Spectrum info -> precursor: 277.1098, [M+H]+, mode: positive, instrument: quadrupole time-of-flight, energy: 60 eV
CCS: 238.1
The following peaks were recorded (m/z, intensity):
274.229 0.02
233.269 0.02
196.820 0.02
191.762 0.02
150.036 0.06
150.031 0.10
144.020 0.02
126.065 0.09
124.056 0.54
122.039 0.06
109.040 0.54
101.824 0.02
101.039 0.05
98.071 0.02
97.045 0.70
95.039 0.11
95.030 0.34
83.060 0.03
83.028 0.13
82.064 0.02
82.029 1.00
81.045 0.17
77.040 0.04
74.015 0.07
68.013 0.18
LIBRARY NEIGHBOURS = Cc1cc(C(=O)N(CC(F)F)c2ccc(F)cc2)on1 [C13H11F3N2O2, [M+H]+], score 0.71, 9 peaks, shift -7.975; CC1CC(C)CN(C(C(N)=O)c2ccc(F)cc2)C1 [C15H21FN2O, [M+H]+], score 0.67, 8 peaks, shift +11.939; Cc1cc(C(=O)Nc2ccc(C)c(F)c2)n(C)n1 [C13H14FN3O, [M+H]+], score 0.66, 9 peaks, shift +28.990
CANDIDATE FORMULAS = C13H13FN4O2 (+1.0 ppm), C10H17ClF4N2 (+3.2 ppm), C8H14ClFN8 (+4.1 ppm), C11H18FN2O3P (-5.0 ppm), C8H19F2N2O4P (-9.2 ppm); 29 CHNOPSFCl formulas within 10 ppm
FORMULA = C13H13FN4O2
SMILES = Cn1cc(C(=O)NC(C(N)=O)c2ccc(F)cc2)cn1
NAME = 2-(4-fluorophenyl)-2-[(1-methyl-1H-pyrazol-4-yl)formamido]acetamide
